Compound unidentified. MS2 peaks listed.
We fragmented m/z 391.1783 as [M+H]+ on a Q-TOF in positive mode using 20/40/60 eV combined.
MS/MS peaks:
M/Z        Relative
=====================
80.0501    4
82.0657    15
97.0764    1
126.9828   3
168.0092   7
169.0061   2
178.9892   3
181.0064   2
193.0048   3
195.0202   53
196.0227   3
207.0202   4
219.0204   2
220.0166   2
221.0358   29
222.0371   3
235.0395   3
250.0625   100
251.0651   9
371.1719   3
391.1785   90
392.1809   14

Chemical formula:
C17H25F3N4OS
What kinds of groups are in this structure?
amide; tertiary amine; aniline nitrogen; piperazine; thiazole; trifluoromethyl
Which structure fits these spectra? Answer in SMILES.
CC1CCC(NC(=O)CN2CCN(c3ncc(C(F)(F)F)s3)CC2)CC1
